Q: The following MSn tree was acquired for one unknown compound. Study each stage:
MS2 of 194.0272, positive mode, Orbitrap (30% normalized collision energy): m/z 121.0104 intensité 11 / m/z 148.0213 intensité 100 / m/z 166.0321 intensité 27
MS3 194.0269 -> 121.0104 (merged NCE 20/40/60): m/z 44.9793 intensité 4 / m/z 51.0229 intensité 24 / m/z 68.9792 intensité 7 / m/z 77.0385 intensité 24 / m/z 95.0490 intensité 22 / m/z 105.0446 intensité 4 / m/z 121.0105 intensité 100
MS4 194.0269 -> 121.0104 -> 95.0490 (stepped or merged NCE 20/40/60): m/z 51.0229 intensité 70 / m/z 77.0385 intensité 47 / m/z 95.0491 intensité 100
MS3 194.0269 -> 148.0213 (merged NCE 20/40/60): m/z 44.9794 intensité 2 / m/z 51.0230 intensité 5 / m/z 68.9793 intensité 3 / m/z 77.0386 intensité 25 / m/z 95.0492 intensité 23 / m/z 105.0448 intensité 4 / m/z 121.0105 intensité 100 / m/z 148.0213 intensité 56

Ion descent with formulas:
C9H8NO2S+ -(CH2O2)-> C8H6NS+
How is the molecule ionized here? [M+H]+
Molecular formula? C9H7NO2S
Candidate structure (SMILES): O=C(O)Cc1nsc2ccccc12
What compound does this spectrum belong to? 1,2-Benzisothiazole-3-acetic acid
